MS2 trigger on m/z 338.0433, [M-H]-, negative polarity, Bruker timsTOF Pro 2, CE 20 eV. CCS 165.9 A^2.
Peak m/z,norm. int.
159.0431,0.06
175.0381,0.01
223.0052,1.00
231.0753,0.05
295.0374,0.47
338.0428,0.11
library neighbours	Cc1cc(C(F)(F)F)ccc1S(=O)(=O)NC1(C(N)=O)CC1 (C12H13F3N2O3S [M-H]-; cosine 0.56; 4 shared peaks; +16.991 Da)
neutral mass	339.0501
candidate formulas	C11H12F3N3O4S (+1.5 ppm), C22H10FNS (-3.6 ppm), C7H14ClF3N5O3P (+9.1 ppm); 103 CHNOPSFCl formulas within 10 ppm
formula	C11H12F3N3O4S
groups	amide; sulfonamide; benzene ring; trifluoromethyl
smiles	NC(=O)C(NS(=O)(=O)c1ccc(C(F)(F)F)cc1C)C(N)=O
